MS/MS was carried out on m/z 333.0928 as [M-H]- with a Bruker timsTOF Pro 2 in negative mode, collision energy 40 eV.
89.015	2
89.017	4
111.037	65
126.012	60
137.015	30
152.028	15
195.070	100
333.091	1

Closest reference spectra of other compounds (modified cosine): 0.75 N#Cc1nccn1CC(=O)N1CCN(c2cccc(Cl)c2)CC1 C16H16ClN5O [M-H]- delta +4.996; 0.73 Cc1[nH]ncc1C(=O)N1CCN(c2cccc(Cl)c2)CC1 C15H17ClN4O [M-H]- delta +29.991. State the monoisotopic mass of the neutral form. 334.0997. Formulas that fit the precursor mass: C16H16ClFN4O (+1.2 ppm), C11H21F2O7P (+2.3 ppm), C8H20ClFN6O3S (+3.2 ppm); 88 CHNOPSFCl formulas within 10 ppm. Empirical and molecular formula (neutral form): C16H16ClFN4O. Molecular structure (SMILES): C1CN(c2cccc(Cl)c2)CCN1C(=O)Nc1ccncc1F. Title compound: 4-(3-chlorophenyl)-N-(3-fluoropyridin-4-yl)piperazine-1-carboxamide.
